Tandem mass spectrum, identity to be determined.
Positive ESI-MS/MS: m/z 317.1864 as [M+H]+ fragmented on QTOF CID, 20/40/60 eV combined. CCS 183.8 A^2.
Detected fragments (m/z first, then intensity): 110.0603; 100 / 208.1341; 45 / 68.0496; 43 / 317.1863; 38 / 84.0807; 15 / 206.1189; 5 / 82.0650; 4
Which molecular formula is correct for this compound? C18H24N2O3
Notes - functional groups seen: methoxy, tertiary amine, benzene ring, piperidine
Please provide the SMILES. COc1ccc(OC2CCN(Cc3c(C)noc3C)CC2)cc1
